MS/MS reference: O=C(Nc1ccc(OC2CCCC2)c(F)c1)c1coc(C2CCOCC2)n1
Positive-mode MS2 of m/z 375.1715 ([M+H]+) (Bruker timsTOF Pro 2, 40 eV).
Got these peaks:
strong (>30%): 180.066
medium (5-30%): 289.099 [C15H14FN2O3+] 152.072 150.056 124.077 162.056 94.066 198.077 122.061 134.061 106.066 96.082 [C6H10N+] 151.063 [C8H9NO2+]
weak (<5%): 123.068 307.110 [C15H16FN2O4+]
CCS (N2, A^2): 199.5
